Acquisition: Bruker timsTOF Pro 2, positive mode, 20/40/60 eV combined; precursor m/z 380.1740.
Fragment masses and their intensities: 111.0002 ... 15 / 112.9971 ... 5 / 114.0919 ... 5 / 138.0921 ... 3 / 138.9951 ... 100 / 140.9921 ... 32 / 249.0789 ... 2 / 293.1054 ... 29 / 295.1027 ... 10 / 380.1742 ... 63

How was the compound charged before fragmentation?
[M+H]+
Annotated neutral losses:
C4H9NO (morpholine) to 293.1054
Formula:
C19H26ClN3O3
Canonical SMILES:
O=C(NCCN1CCOCC1)C1CCN(C(=O)c2ccccc2Cl)CC1
